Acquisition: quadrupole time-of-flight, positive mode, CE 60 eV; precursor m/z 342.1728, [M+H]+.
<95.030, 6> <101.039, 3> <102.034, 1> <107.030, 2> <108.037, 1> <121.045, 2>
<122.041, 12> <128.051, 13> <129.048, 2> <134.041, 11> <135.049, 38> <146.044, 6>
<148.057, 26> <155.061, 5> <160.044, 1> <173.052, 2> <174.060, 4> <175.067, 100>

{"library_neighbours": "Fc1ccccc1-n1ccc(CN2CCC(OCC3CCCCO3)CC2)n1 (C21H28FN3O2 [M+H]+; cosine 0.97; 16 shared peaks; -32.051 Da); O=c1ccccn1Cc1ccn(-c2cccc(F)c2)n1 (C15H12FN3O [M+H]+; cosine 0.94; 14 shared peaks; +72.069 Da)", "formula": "C18H20FN5O", "fragments": "175.067 C10H8FN2+; 174.060 C10H7FN2+; 95.030 C6H4F+", "smiles": "COC1CC(c2ncc[nH]2)N(Cc2ccn(-c3ccccc3F)n2)C1", "name": "1-(2-fluorophenyl)-3-{[(4R)-2-(1H-imidazol-2-yl)-4-methoxypyrrolidin-1-yl]methyl}-1H-pyrazole"}
